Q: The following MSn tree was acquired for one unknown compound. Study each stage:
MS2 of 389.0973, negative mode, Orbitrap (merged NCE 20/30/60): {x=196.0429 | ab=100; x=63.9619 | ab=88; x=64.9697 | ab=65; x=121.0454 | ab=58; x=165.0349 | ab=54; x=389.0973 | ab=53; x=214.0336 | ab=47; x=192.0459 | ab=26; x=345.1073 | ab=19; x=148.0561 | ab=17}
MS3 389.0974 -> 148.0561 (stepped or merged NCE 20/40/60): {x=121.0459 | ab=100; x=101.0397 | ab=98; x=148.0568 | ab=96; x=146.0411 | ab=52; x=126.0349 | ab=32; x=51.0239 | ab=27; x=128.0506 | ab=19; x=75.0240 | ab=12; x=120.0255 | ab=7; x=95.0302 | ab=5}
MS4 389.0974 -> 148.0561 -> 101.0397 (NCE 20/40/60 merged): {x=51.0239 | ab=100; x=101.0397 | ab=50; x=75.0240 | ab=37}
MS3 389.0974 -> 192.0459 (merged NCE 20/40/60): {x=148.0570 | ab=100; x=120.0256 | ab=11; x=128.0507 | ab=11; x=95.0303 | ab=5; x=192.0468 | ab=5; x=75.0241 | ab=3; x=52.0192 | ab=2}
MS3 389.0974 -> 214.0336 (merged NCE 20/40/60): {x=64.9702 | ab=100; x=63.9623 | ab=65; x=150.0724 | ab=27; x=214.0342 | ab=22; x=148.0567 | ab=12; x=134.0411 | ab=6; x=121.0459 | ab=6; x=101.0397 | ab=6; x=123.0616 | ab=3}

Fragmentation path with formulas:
C19H18FN2O4S- -(C10H11NO4S)-> C9H7FN- -(CH2FN)-> C8H5-
Question: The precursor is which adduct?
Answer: [M-H]-
Question: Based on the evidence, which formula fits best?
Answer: C19H19FN2O4S
Question: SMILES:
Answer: O=C(O)c1cc(F)cc2c1CN(S(=O)(=O)N1CCc3ccccc3C1)CC2
